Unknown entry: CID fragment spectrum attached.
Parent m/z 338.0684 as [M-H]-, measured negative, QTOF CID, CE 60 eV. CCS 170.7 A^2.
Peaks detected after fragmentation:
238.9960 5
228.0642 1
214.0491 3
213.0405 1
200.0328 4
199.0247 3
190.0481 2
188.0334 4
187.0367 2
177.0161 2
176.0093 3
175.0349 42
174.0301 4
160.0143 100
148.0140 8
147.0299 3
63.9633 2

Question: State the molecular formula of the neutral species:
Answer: C13H16F3NO4S
Question: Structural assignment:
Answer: COc1cc(C(F)(F)F)cc(S(=O)(=O)NC2(C)CCOC2)c1
